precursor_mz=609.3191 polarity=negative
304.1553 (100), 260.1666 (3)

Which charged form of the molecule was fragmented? [2M-H]-. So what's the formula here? C17H23NO4. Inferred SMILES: COc1ccc(C(C)(C)C(=O)N2CCC(C(=O)O)CC2)cc1. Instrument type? Bruker timsTOF Pro 2. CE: 60 eV. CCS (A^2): 242.4.
